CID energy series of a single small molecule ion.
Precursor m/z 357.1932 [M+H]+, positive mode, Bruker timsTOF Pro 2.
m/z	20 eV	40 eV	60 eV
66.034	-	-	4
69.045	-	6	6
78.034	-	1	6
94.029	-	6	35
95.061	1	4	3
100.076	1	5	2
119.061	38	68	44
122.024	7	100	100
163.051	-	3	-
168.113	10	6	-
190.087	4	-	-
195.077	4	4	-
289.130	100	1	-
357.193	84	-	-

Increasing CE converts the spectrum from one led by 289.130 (C14H17N4O3+) to one led by 122.024 (C6H4NO2+).
Interpreted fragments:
289.130 C14H17N4O3+; 122.024 C6H4NO2+; 119.061 C7H7N2+; 94.029 C5H4NO+
Which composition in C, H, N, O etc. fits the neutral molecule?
C19H24N4O3
Give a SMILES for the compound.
COC1CC(c2ncc[nH]2)N(C(=O)c2ccc(OC3CCCC3)nc2)C1
